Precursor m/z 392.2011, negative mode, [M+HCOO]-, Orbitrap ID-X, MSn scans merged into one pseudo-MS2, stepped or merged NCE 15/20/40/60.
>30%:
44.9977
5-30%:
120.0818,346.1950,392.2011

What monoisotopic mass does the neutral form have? 347.2031
Write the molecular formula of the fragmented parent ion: C20H30N3O3S-
What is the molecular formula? C19H29N3OS
Equivalents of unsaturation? 7
Which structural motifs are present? tertiary amine; urea; thioether; benzene ring; piperidine
2D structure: Cc1ccc(NC(=O)NCC2CCN(C3CCSC3)CC2)cc1C
